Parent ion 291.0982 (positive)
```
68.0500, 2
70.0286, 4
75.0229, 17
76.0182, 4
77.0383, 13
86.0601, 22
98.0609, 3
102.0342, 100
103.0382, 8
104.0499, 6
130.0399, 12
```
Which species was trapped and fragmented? [M+H]+
Assigned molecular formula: C14H14N2O5
Annotated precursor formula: C14H15N2O5+
Name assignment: 4-[2-(4-cyanophenoxy)acetyl]morpholine-2-carboxylic acid
Best-matching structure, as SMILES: N#Cc1ccc(OCC(=O)N2CCOC(C(=O)O)C2)cc1
Instrument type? Bruker timsTOF Pro 2
Collision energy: 60 eV
CCS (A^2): 170.6
